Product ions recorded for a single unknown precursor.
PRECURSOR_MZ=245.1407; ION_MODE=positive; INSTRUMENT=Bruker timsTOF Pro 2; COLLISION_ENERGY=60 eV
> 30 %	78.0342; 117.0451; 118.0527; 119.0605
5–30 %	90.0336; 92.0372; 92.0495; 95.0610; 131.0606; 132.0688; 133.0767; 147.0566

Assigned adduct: [M+H]+. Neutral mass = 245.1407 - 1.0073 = 244.1334 Da.
Candidate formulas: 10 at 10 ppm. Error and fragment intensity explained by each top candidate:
C10H17FN4O2 -0.5 ppm, 20%
C11H21N2O2P -2.6 ppm, 17%
C5H18ClFN8 +3.0 ppm, 2%
C13H16N4O +4.1 ppm, 100%
C10H20N4OS -9.7 ppm, 17%
Highest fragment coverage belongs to C13H16N4O, which deviates by +4.1 ppm and has RDBE 8.
Fragment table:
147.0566 C8H7N2O+, loss of C5H10N2
119.0605 C7H7N2+, loss of C6H10N2O
118.0527 C7H6N2+, loss of C6H11N2O
117.0451 C7H5N2+, loss of C6H12N2O
78.0342 C5H4N+, loss of C8H13N3O
The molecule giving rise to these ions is CC1CNCCN1C(=O)c1ccc2nccn2c1 (C13H16N4O).
